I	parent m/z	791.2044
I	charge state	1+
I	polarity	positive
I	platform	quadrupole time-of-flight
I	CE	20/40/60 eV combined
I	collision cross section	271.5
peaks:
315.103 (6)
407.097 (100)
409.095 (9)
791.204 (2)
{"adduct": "[2M+Na]+", "formula": "C16H18F2N4O3S", "precursor_ion": "C32H36F4N8NaO6S2+"}
